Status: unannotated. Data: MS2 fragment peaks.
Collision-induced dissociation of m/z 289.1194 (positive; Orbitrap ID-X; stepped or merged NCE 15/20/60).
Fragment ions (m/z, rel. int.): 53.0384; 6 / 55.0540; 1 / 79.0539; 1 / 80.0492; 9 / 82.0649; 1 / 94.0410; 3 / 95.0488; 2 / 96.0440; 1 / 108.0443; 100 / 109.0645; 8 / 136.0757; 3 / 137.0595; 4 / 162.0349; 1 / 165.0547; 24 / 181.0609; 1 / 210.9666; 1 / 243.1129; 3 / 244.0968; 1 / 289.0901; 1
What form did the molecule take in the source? [M+H]+. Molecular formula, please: C15H16N2O4. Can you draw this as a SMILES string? COc1ccc(C(NC(=O)c2c[nH]cc2C)C(=O)O)cc1.
